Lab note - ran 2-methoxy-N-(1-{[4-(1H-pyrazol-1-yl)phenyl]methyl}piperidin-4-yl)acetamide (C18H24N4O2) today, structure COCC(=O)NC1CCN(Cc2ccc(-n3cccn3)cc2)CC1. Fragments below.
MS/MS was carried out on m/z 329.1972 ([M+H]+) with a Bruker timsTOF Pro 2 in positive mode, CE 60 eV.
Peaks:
strong (>30%): 157.077 130.066 128.062 103.054
medium (5-30%): 142.053 127.055 90.046 89.039 77.039
weak (<5%): 156.069 117.057 106.065
Ion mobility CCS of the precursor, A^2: 184.4
